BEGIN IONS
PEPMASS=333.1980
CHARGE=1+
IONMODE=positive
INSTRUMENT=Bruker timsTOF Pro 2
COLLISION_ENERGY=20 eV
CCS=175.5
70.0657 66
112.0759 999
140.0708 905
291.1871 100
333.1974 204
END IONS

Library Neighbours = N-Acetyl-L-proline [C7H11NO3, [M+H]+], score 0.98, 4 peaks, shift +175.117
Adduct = [M+H]+
Formula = C19H25FN2O2
Fragments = 291.1871 C17H24FN2O+, 140.0708 C7H10NO2+, 112.0759 C6H10NO+, 70.0657 C4H8N+
Neutral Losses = C2H2O (ketene) to 291.1871
Diagnostic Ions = 70.0657 = pyrrolinium (proline/pyrrolidine immonium)
Smiles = CC(=O)N1CCCC1C(=O)NCC1(c2ccc(F)cc2)CCCC1
Name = 1-acetyl-N-{[1-(4-fluorophenyl)cyclopentyl]methyl}pyrrolidine-2-carboxamide
